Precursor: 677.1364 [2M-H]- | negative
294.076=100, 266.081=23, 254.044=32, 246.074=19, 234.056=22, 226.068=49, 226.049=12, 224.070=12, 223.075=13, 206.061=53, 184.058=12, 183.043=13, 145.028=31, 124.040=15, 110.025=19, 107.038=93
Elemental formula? C16H12F3NO4. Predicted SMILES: O=C(O)c1coc(C(=O)NC2CC2c2ccccc2C(F)(F)F)c1. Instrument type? Bruker timsTOF Pro 2. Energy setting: 60 eV. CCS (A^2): 264.1.
